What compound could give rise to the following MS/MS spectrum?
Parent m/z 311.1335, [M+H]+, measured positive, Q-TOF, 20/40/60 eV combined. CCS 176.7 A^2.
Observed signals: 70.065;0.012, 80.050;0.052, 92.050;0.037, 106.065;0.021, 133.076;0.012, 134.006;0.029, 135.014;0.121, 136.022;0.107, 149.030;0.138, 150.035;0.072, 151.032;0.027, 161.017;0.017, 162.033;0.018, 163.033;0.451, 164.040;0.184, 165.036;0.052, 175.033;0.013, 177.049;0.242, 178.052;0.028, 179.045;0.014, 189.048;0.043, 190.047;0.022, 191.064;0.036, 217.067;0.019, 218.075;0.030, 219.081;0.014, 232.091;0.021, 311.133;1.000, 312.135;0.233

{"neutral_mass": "310.1252", "fragments": "177.049 C9H9N2S+; 163.033 C8H7N2S+; 135.014 C7H5NS+", "formula": "C17H18N4S", "rdbe": "11", "smiles": "c1cc(CN2CCN(c3ccnc4ccsc34)CC2)ccn1", "name": "1-[(pyridin-4-yl)methyl]-4-{thieno[3,2-b]pyridin-7-yl}piperazine"}
